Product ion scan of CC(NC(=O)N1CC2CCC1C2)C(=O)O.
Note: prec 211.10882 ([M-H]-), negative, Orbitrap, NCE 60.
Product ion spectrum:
# >30%
41.99820
# 5-30%
71.01351	114.01937
# <5%
40.01894
